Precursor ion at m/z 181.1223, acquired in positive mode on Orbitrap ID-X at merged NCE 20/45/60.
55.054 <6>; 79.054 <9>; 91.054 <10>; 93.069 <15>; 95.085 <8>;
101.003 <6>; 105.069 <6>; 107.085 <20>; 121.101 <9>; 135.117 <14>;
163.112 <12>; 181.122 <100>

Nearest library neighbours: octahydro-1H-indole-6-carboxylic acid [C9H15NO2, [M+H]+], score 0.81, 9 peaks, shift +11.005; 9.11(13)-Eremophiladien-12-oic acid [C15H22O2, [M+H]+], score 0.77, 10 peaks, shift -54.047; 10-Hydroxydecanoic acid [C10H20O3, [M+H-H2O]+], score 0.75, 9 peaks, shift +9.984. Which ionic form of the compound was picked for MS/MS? [M+H]+. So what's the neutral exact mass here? 180.1150. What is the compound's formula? C11H16O2. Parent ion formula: C11H17O2+. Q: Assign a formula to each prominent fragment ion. 163.112 C11H15O+; 135.117 C10H15+; 107.085 C8H11+; 93.069 C7H9+; 91.054 C7H7+. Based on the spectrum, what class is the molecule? Organoheterocyclic compounds / Benzofurans. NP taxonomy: Terpenoids / Apocarotenoids. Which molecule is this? Dihydroactinidiolide. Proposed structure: CC1(C)CCCC2(C)OC(=O)C=C12. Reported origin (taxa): Nicotiana tabacum, Vitis vinifera, Centipeda minima, Actinidia polygama and others.
